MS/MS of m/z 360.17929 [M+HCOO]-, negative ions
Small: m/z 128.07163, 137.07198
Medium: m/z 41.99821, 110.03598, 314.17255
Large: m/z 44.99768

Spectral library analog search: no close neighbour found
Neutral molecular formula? C15H21N7O
Can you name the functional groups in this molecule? lactam, pyrimidine
What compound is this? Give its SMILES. CN(Cc1nnc2n1CCNC2=O)c1ccnc(C(C)(C)C)n1
Which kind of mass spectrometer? Orbitrap ID-X, MSn scans merged into one pseudo-MS2
CE: merged NCE 15/20/40/60
